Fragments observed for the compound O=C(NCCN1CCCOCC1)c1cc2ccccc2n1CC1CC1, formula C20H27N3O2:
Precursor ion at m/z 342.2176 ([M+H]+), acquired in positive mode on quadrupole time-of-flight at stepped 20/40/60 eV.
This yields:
#m/z,Relative intensity %,annotation
342.2184,100.0,C20H28N3O2+
241.1340,83.4,C15H17N2O+
170.0971,38.2,C12H12N+
199.0875,29.6,C12H11N2O+
187.0872,20.0,C11H11N2O+
155.0695,18.7,
198.0918,17.6,C13H12NO+
144.0452,16.6,C9H6NO+
156.0812,15.5,C11H10N+
171.1056,11.7,C12H13N+
156.0451,11.3,C10H6NO+
154.0661,10.0,C11H8N+
128.0554,9.7,
130.0661,8.4,C9H8N+
143.0786,8.4,
128.1078,7.3,C7H14NO+
Ion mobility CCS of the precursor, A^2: 185.1
